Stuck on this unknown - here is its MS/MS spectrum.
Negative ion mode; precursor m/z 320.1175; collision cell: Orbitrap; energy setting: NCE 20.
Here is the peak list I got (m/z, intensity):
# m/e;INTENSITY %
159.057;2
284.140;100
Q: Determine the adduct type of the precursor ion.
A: [M+Cl]-
Q: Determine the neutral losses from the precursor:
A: ClH (hydrogen chloride) to 284.140
Q: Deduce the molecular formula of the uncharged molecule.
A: C16H19N3O2
Q: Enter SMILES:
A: CC1CC1NC(=O)CCCc1nc2ccccc2c(=O)[nH]1
